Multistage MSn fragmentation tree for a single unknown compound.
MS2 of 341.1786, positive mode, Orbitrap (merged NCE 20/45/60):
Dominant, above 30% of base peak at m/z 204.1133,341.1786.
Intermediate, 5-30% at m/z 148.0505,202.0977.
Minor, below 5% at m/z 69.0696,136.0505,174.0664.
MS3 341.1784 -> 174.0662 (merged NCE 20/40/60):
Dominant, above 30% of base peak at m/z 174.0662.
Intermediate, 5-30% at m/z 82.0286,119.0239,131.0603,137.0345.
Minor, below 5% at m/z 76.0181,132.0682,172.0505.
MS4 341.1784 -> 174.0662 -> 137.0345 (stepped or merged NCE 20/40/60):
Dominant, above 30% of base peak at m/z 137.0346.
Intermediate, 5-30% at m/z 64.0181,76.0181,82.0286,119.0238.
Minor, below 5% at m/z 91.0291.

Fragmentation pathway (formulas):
C16H23F2N4O2+ -(C7H15F2NO)-> C9H8N3O+
adduct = [M+H]+
formula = C16H22F2N4O2
smiles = O=C(Nc1ccc(N2CCCCC2)nc1)N1CCOCC(F)(F)C1
